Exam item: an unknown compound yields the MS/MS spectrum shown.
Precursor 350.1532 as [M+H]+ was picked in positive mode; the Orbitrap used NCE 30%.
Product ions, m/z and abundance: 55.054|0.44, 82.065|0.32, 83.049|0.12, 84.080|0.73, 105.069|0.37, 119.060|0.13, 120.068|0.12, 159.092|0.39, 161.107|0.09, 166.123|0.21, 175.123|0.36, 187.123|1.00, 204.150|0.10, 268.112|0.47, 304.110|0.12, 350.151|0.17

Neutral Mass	349.1460
Precursor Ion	C17H24N3O3S+
Formula	C17H23N3O3S
Groups	amide; aniline nitrogen; sulfonamide; benzene ring; piperidine
Smiles	CN1c2ccccc2N(C2CCN(C(=O)C3CCC3)CC2)S1(=O)=O
